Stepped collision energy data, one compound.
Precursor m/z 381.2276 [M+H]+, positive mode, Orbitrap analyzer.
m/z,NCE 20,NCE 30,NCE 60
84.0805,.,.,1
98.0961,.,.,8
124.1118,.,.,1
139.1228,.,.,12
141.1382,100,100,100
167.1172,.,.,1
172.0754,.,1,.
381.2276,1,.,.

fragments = 141.1382 C8H17N2+, 139.1228 C8H15N2+
formula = C22H28N4O2
smiles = O=C(NCc1ccc(Cn2ccccc2=O)cc1)N1CCN2CCCCC2C1
